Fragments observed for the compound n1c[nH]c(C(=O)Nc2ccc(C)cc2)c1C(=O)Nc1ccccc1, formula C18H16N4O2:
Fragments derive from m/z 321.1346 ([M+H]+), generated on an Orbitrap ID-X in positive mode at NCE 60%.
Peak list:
mz,intensity,formula
91.0541,14,C7H7+
95.0491,8,
105.0446,4,
109.0646,4,
119.0604,6,
120.0444,6,C7H6NO+
143.0604,78,
155.0603,6,
157.0761,55,
169.0397,11,C10H5N2O+
170.0714,14,C10H8N3+
183.0554,28,C11H7N2O+
184.0871,8,C11H10N3+
187.0504,16,
196.0508,44,C11H6N3O+
201.0661,36,
210.0663,100,C12H8N3O+
214.0613,72,C11H8N3O2+
228.0770,68,C12H10N3O2+
